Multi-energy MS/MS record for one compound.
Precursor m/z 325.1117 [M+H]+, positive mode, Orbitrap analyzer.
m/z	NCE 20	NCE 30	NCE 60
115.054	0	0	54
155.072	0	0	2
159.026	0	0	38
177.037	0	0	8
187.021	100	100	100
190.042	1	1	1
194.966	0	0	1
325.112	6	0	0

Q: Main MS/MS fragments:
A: 187.021 C11H7OS+; 159.026 C10H7S+
Q: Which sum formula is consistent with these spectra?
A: C17H16N4OS
Q: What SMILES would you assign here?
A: N1(C(=O)c2ccc(-c3ccsc3)cc2)CCC(n2ccnn2)C1
